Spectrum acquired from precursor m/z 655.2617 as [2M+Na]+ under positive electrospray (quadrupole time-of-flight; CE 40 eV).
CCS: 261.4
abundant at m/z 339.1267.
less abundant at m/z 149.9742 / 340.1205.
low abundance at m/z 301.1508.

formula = C16H20N4OS
smiles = C(=O)(Nc1nncs1)N1CCC(C)(C)C(c2ccccc2)C1
